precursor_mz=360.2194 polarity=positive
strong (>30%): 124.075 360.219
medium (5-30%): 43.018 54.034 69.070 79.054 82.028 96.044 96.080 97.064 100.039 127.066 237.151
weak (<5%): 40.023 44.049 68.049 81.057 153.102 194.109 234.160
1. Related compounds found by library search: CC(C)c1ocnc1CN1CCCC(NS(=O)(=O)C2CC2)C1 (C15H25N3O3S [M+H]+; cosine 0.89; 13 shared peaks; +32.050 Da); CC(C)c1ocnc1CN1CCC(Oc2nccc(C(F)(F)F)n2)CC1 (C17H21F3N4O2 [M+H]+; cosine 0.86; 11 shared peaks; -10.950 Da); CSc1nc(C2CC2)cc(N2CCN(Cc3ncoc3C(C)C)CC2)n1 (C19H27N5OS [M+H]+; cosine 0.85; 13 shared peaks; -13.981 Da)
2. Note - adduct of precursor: [M+H]+
3. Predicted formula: C19H26FN5O
4. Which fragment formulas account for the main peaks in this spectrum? 237.151 C12H18FN4+, 124.075 C7H10NO+, 82.028 C4H4NO+
5. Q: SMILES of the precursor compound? CCc1ncnc(N2CC3CN(Cc4ncoc4C(C)C)CC3C2)c1F
6. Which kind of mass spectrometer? Orbitrap ID-X
7. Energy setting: merged NCE 20/45/60
